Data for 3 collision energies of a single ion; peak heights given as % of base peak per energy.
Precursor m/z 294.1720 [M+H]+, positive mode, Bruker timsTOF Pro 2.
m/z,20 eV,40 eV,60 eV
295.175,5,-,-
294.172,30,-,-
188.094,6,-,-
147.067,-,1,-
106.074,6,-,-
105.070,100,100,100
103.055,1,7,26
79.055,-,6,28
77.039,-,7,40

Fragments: 105.070 C8H9+, 103.055 C8H7+, 79.055 C6H7+, 77.039 C6H5+
Formula: C17H19N5
Smiles: Cc1ccccc1CN1CCN(c2nccnc2C#N)CC1
